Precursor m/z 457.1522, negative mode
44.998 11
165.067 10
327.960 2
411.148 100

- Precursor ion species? [M+HCOO]-
- How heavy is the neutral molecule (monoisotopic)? 412.1535
- Which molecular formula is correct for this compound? C24H20N4O3
- Losses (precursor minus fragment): CH2O2 (formic acid from the adduct) to 411.148
- What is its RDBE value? 17
- What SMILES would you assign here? O=C(CN1C(=O)c2cccnc2Oc2ccccc21)NCCc1c[nH]c2ccccc12
- Which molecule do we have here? N-[2-(1H-indol-3-yl)ethyl]-2-(5-oxopyrido[2,3-b][1,5]benzoxazepin-6(5H)-yl)acetamide
- Which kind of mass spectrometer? Orbitrap ID-X
- Which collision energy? NCE 15%
